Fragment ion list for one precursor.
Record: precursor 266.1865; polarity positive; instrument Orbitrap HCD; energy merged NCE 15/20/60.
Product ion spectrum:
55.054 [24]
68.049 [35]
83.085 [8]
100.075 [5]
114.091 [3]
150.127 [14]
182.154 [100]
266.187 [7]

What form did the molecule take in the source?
[M+H]+
Anyone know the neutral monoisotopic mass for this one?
265.1790
Proposed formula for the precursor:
C14H24N3O2+
Annotated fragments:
182.154 C11H20NO+; 150.127 C10H16N+; 100.075 C5H10NO+; 83.085 C6H11+; 68.049 C4H6N+; 55.054 C4H7+
How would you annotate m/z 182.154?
C11H20NO+
Neutral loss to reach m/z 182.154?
C3H4N2O
What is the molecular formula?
C14H23N3O2
From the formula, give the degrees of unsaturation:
5
Which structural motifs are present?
methoxy, tertiary amine, pyrrolidine
Assigned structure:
COC1CC(c2nnc(C)o2)N(CC2CCCC2)C1
